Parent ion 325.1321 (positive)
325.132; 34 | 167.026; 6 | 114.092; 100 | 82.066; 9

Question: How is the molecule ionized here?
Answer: [M+H]+
Question: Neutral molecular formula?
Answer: C16H21ClN2O3
Question: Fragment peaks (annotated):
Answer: 167.026 C9H8ClO+, 114.092 C6H12NO+, 82.066 C5H8N+
Question: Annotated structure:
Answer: COC1CC(C(=O)NCc2cc(Cl)cc3c2OCC3)N(C)C1
Question: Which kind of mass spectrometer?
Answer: Bruker timsTOF Pro 2
Question: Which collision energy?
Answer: 20 eV
Question: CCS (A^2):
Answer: 177.4
